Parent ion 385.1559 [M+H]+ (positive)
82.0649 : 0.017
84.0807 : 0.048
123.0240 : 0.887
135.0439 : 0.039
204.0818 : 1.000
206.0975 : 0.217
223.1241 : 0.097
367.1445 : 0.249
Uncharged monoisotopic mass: 384.1485. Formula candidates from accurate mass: C21H21FN2O4 (+0.2 ppm), C19H23F3N2OS (+0.8 ppm), C18H34Cl2S2 (+1.9 ppm), C15H30FN2O2PS2 (+4.1 ppm), C16H30ClO6P (+4.6 ppm); 60 CHNOPSFCl formulas within 5 ppm. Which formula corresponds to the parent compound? C21H21FN2O4. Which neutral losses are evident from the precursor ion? H2O (water) to 367.1445. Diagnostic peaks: 84.0807 = tetrahydropyridinium (piperidine type). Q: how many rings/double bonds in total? 12. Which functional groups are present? carboxylic acid, amide, benzene ring, piperidine, aryl fluoride. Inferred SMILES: O=C(Cc1cccc(C(=O)O)c1)NC1CCN(C(=O)c2ccccc2F)CC1. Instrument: Orbitrap ID-X. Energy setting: NCE 30%.
